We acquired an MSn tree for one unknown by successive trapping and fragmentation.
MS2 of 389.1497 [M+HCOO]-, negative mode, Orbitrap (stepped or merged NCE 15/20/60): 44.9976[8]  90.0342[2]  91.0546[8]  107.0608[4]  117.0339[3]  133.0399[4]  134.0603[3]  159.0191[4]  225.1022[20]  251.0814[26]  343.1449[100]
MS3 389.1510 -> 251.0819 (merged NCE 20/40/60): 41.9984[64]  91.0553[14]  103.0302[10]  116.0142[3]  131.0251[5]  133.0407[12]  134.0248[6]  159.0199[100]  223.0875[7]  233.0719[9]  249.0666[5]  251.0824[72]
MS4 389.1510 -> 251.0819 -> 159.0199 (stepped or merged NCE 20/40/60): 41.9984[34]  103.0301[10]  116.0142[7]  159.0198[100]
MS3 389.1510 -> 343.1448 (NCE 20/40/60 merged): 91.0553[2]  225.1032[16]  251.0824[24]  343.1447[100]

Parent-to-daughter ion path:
C23H21N2O4- -(C8H10O2)-> C15H11N2O2- -(C7H8)-> C8H3N2O2-
C23H21N2O4- -(CH2O2)-> C22H19N2O2-
Neutral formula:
C22H20N2O2
Structure, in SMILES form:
Cc1ccc(NC(=O)c2cccc(NC(=O)Cc3ccccc3)c2)cc1
What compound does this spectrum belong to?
N-(4-methylphenyl)-3-[(phenylacetyl)amino]benzamide
